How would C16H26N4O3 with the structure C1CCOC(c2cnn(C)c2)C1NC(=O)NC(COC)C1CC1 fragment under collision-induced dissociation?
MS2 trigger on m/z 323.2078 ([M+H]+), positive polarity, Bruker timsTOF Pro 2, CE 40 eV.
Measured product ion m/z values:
165.1030 | 100,
95.0612 | 59,
137.0717 | 30,
164.1188 | 13,
182.1298 | 10,
109.0770 | 9,
121.0770 | 8,
67.0547 | 8
